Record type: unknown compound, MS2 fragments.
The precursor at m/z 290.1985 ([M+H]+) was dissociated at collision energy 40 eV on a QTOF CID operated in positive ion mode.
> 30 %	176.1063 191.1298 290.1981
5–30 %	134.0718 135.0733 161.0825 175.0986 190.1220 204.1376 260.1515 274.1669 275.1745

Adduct [M+H]+ -> M = 290.1985 - 1.0073 = 289.1912 Da
Candidates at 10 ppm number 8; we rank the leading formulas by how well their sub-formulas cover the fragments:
C15H23N5O +3.3 ppm, 93%
C15H31NS2 +5.0 ppm, 20%
C10H23F4N5 +7.8 ppm, 20%
C14H27NO5 +8.0 ppm, 20%
C12H24FN5O2 -0.6 ppm, 13%
C15H31NS2 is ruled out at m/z 191.1298, a fragment that C15H23N5O explains as C10H15N4+.
Chosen: C15H23N5O. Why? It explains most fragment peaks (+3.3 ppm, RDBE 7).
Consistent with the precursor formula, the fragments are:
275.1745 C14H21N5O+, loss of a methyl radical (CH3)
274.1669 C14H20N5O+, loss of CH4
260.1515 C13H18N5O+, loss of C2H6
191.1298 C10H15N4+, loss of C5H9NO
175.0986 C9H11N4+, loss of C6H13NO
Which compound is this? 7-tert-butyl-N,N-diethyl-2-methyl-[1,2,4]triazolo[1,5-a]pyrimidine-5-carboxamide, C15H23N5O, SMILES CCN(CC)C(=O)c1cc(C(C)(C)C)n2nc(C)nc2n1.
